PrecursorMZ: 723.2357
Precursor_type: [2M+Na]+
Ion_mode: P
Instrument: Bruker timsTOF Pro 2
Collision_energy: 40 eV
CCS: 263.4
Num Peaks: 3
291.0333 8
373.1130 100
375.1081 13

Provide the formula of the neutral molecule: C16H22N4OS2. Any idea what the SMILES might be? NC(=O)CCSc1nnc(Cc2cccs2)n1C1CCCCC1.
